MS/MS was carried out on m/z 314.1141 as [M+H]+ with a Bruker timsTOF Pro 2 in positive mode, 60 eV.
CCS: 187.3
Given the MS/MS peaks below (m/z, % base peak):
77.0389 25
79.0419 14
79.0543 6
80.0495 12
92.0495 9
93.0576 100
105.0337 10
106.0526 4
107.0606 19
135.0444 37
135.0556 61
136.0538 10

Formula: C16H15N3O4
Smiles: O=C(NCc1ccncc1)C(=O)NCc1ccc2c(c1)OCO2
